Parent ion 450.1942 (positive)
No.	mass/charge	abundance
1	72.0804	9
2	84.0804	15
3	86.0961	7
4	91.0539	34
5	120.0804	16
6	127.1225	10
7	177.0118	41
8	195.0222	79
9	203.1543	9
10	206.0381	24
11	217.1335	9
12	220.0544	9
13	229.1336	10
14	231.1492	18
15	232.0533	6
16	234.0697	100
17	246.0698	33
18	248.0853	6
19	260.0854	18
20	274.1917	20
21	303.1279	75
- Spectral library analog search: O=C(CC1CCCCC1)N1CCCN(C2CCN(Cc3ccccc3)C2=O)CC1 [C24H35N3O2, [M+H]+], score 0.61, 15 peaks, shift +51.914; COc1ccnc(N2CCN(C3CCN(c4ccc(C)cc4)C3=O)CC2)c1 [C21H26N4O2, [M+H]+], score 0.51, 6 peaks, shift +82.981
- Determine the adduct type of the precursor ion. [M+H]+
- Give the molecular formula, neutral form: C24H27N5O2S
- Which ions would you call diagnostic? 91.0539 = benzyl/tropylium
- Best-matching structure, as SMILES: O=C(c1cc(-c2cccs2)[nH]n1)N1CCCN(C2CCN(Cc3ccccc3)C2=O)CC1
- Identify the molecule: 1-BENZYL-3-{4-[3-(THIOPHEN-2-YL)-1H-PYRAZOLE-5-CARBONYL]-1,4-DIAZEPAN-1-YL}PYRROLIDIN-2-ONE
- Which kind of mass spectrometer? Orbitrap ID-X
- Collision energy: 45% (normalized)
